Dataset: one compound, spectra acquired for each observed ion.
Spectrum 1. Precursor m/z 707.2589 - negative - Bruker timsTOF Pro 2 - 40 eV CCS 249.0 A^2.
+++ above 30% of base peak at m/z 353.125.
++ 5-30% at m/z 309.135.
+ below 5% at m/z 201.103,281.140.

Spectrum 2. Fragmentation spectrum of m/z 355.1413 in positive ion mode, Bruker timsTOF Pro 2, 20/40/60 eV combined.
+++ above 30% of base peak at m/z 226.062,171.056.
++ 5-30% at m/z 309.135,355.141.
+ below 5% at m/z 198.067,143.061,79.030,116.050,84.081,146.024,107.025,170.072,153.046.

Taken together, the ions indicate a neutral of 354.1331 from 707.2589 as [2M-H]-, 354.1340 from 355.1413 as [M+H]+.
FORMULA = C18H18N4O4
FRAGMENTS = from the [2M-H]- precursor, 353.125 C18H17N4O4-; 309.135 C17H17N4O2-; 201.103 C12H13N2O-
SMILES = O=C(Nc1cccc(C(=O)N2CCCCC2C(=O)O)c1)c1cnccn1
